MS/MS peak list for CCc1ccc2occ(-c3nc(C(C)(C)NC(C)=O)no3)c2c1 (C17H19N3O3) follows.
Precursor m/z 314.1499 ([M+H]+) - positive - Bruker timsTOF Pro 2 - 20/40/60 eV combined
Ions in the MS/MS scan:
91.0553,5 [C7H7+]; 100.0764,3 [C5H10NO+]; 102.0472,2 [C8H6+]; 115.0551,9 [C9H7+]; 117.0706,3 [C9H9+]; 130.0425,9 [C7H4N3+]; 132.0817,2; 158.0373,3; 160.0766,3; 173.0607,100; 255.1140,79 [C15H15N2O2+]; 272.1404,14 [C15H18N3O2+]; 314.1513,11 [C17H20N3O3+]
